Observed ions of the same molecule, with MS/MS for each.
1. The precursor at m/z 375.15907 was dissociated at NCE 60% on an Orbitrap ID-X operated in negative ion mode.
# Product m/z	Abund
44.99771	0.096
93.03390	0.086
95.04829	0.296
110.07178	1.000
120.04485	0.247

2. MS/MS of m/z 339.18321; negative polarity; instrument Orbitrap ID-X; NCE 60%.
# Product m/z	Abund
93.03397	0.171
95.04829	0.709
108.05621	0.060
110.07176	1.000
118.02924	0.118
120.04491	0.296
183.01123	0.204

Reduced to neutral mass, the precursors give 340.1897 from 375.15907 as [M+Cl]-, 340.1905 from 339.18321 as [M-H]-.
1. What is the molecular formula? C19H24N4O2
2. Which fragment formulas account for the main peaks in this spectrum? from the [M-H]- precursor, 120.04491 C7H6NO-, 118.02924 C7H4NO-, 110.07176 C5H8N3-, 95.04829 C4H5N3-, 93.03397 C6H5O-
3. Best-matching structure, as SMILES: Cn1nc(C)cc1NC(=O)NC1CC2(CCCC2)Oc2ccccc21
4. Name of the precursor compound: 1-{3,4-dihydrospiro[1-benzopyran-2,1'-cyclopentan]-4-yl}-3-(1,3-dimethyl-1H-pyrazol-5-yl)urea
